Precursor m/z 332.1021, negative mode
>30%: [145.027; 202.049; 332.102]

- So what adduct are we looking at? [M-H]-
- Formula: C17H14F3N3O
- Precursor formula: C17H13F3N3O-
- RDB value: 11
- Any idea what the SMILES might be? n1c(CN(C)C(=O)c2ccc(C(F)(F)F)cc2)[nH]c2ccccc12
- Instrument: Bruker timsTOF Pro 2
- Energy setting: 20/40/60 eV combined
- CCS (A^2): 175.7
